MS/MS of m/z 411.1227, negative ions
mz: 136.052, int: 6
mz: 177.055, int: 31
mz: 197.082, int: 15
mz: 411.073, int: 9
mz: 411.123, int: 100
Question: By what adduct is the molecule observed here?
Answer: [M-H]-
Question: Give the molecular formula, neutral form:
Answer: C21H21ClN4O3
Question: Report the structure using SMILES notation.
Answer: COc1ccc(CC(=O)NN=Cc2c(C)nn(-c3ccccc3)c2Cl)cc1OC
Question: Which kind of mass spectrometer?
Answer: Orbitrap ID-X
Question: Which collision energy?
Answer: NCE 20%
